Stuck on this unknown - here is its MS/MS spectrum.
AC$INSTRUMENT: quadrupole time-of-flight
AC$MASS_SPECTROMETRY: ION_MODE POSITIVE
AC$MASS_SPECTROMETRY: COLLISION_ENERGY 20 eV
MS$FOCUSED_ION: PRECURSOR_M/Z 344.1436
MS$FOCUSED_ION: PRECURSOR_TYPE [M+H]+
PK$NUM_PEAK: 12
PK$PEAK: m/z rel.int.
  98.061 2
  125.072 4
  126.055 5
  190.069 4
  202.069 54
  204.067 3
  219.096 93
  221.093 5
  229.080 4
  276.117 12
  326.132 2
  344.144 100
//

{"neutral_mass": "343.1354", "precursor_ion": "C18H22N3O2S+", "fragments": "276.117 C14H18N3OS+, 219.096 C12H15N2S+, 202.069 C12H12NS+, 190.069 C11H12NS+, 126.055 C6H8NO2+", "formula": "C18H21N3O2S", "rdbe": "10", "groups": "amide, benzene ring, thiazole", "smiles": "Cc1sc(CCNC(=O)CNC(=O)C2CC2)nc1-c1ccccc1"}
